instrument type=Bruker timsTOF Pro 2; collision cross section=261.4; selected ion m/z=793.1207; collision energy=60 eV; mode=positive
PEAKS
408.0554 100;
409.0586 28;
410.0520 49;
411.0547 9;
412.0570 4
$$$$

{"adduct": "[2M+Na]+", "formula": "C19H16ClN3O2S", "smiles": "Cc1ccc(=O)n(CC(=O)Nc2ccc(Sc3ccccc3Cl)cc2)n1"}
